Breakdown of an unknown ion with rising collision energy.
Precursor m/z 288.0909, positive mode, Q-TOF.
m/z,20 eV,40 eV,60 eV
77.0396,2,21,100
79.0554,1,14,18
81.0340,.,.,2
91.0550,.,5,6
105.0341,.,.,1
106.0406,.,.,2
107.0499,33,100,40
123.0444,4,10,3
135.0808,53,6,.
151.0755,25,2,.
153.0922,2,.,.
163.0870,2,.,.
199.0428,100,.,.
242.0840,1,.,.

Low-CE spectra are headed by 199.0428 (C9H11O3S+); high-CE spectra are headed by 77.0396 (C6H5+).
Adduct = [M+H]+
Formula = C12H17NO5S
Smiles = CCOc1ccc(S(=O)(=O)N(C)CC(=O)O)c(C)c1
Name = 2-(N-methyl-4-ethoxy-2-methylbenzenesulfonamido)acetic acid
